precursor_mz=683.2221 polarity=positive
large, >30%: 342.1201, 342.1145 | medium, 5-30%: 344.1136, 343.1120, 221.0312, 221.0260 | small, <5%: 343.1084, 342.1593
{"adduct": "[2M+H]+", "formula": "C19H19NO3S", "fragments": "342.1145 C19H20NO3S+", "instrument": "Bruker timsTOF Pro 2", "collision_energy": "20 eV", "ccs": "245.1"}
